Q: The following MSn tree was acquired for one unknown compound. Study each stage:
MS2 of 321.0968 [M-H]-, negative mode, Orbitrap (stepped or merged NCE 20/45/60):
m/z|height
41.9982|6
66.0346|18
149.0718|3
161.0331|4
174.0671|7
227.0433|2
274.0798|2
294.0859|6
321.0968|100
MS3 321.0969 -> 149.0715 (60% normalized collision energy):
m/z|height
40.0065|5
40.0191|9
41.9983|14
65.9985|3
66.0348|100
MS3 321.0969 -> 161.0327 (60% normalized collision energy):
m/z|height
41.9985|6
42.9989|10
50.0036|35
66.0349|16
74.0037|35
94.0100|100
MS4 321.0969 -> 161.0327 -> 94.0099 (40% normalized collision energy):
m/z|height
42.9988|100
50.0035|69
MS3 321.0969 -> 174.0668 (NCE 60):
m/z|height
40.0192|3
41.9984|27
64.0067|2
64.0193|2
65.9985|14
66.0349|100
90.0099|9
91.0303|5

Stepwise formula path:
C15H12F3N4O- -(C7H3F3N2)-> C8H9N2O-
C15H12F3N4O- -(C9H8N2O)-> C6H4F3N2-
C15H12F3N4O- -(C6H4F3N)-> C9H8N3O-
1. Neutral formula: C15H13F3N4O
2. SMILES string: O=c1[nH]c(C2CC2)nc2c1CN(c1ccc(C(F)(F)F)cn1)C2
